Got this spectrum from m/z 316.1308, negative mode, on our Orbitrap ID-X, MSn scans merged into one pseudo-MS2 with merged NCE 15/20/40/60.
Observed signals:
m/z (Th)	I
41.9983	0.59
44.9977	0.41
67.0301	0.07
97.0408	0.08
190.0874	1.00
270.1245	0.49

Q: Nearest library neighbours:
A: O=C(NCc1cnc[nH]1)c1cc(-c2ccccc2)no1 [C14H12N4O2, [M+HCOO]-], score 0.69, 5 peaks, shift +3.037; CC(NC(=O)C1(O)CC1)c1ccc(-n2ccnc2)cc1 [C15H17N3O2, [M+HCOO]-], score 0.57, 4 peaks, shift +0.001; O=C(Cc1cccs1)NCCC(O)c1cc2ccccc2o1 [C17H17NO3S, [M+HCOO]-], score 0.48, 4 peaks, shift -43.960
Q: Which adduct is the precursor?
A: [M+HCOO]-
Q: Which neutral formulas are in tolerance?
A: C8H17N9S (-0.6 ppm), C15H17N3O2 (+1.9 ppm), C12H21ClF3N (+4.2 ppm); 10 CHNOPSFCl formulas within 5 ppm
Q: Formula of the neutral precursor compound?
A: C15H17N3O2
Q: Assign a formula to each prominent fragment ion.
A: 270.1245 C15H16N3O2-; 190.0874 C11H12NO2-; 67.0301 C3H3N2-; 41.9983 CNO-
Q: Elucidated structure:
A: CC1(C)COc2ccc(C(=O)NCc3ccn[nH]3)cc21
